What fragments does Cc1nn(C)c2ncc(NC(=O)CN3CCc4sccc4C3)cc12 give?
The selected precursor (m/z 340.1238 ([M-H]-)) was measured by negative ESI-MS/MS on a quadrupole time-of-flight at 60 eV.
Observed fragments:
 m/z (Th) Rel. Int. Annotation
  105.033       275
  120.057        62
  145.052       171   C7H5N4-
  146.060      1000
  147.055        52
  161.080        56
  183.012       117
CCS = 190.1
